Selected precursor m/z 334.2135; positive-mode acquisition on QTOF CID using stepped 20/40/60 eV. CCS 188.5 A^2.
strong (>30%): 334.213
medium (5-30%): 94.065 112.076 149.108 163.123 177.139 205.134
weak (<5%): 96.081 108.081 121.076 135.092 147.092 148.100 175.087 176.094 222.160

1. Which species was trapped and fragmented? [M+H]+
2. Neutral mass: 333.2052
3. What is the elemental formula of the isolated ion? C18H28N3O3+
4. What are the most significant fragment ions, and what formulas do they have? 205.134 C12H17N2O+, 177.139 C11H17N2+, 163.123 C10H15N2+, 149.108 C9H13N2+, 112.076 C6H10NO+
5. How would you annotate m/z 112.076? C6H10NO+
6. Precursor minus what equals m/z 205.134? C6H11NO2
7. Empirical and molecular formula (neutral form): C18H27N3O3
8. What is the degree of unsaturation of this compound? 7
9. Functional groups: carboxylic acid; amide; pyrimidine
10. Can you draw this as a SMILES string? CCC(C)c1nc(C)c(CC(=O)NC2CCC(C(=O)O)C2)c(C)n1
